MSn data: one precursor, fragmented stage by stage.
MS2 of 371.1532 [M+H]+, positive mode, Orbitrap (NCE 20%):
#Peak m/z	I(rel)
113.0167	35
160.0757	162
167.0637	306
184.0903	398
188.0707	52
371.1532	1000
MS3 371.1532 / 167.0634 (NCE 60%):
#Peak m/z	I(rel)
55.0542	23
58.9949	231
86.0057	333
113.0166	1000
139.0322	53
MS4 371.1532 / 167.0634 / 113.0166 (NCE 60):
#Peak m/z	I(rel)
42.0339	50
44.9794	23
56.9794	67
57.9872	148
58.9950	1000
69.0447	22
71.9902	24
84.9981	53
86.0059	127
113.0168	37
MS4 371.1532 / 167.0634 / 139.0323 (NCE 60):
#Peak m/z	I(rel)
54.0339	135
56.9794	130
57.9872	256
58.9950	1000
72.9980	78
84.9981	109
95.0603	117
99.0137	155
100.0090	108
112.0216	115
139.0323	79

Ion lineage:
C19H23N4O2S+, minus C11H12N2O2 gives C8H11N2S+, minus C4H6 gives C4H5N2S+
C19H23N4O2S+, minus C11H12N2O2 gives C8H11N2S+, minus C2H4 gives C6H7N2S+
formula	C19H22N4O2S
smiles	COc1ccc2[nH]cc(CC(=O)NC3CCN(c4nccs4)CC3)c2c1
name	2-(5-methoxy-1H-indol-3-yl)-N-[1-(1,3-thiazol-2-yl)piperidin-4-yl]acetamide
